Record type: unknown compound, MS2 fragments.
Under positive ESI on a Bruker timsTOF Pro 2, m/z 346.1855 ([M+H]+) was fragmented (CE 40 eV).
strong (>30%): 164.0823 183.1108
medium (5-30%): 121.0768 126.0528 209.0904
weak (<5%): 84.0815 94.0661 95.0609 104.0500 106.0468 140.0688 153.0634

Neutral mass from [M+H]+: 346.1855 - 1.0073 = 345.1782 Da.
37 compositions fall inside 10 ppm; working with C15H22F3N5O (+1.7 ppm; RDBE 6).
Proposed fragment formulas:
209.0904 C8H12F3N2O+, loss of C7H11N3
183.1108 C7H14F3N2+, loss of C8H9N3O
164.0823 C8H10N3O+, loss of C7H13F3N2
126.0528 C4H7F3N+, loss of C11H16N4O
106.0468 C4H6F2N+, loss of C11H17FN4O
104.0500 C7H6N+, loss of C8H17F3N4O
84.0815 C5H10N+, loss of C10H13F3N4O
Suggested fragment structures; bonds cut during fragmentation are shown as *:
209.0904 *C(=O)N1CCN(CC(F)(F)F)C(C)C1
183.1108 *N1CCN(CC(F)(F)F)C(C)C1
164.0823 *C(=O)NC1CCc2[nH]cnc2C1
Record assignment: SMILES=CC1CN(C(=O)NC2CCc3[nH]cnc3C2)CCN1CC(F)(F)F; formula=C15H22F3N5O
Exact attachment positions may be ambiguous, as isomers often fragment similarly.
